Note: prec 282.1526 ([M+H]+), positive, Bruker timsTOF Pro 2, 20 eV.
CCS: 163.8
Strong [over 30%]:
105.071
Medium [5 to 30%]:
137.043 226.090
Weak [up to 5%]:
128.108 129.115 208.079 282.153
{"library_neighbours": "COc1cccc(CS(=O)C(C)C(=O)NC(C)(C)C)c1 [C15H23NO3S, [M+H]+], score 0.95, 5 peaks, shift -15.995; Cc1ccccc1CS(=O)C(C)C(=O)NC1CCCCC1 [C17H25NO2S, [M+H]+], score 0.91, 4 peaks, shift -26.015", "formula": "C15H23NO2S", "smiles": "Cc1cccc(CS(=O)C(C)C(=O)NC(C)(C)C)c1"}
